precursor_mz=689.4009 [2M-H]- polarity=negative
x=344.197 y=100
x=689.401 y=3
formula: C19H27N3O3
fragments: 344.197 C19H26N3O3-
instrument: Bruker timsTOF Pro 2
collision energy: 20 eV
ccs: 268.3
